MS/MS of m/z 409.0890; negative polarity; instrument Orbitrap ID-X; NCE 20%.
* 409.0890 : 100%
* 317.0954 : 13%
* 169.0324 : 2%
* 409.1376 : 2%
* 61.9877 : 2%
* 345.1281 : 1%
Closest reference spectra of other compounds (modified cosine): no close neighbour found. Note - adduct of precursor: [M-H]-. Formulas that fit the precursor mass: C18H22N2O5S2 (-1.8 ppm), C12H18ClF2N8O2P (+3.9 ppm), C18H20ClFN4O2S (-4.1 ppm); 113 CHNOPSFCl formulas within 5 ppm. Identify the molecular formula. C18H22N2O5S2. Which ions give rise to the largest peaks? 317.0954 C16H17N2O3S-. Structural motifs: methoxy; aniline nitrogen; sulfonamide; benzene ring. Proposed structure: COc1ccc(N2CCCS2(=O)=O)cc1NS(=O)(=O)c1ccc(C)cc1C.
